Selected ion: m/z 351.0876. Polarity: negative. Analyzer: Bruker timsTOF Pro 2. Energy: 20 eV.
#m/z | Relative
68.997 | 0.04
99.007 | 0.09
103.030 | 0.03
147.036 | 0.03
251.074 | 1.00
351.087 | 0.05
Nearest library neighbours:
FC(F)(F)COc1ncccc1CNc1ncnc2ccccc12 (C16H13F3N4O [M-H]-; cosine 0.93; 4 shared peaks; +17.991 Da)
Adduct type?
[M-H]-
Formula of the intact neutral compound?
C16H12F4N4O
Compound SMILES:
Fc1ccc2c(NCc3cccnc3OCC(F)(F)F)ncnc2c1
State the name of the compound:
7-fluoro-N-{[2-(2,2,2-trifluoroethoxy)pyridin-3-yl]methyl}quinazolin-4-amine
